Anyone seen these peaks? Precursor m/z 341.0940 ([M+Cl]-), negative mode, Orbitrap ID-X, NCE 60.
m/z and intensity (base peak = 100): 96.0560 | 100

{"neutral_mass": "306.1247", "formula": "C15H19ClN4O"}
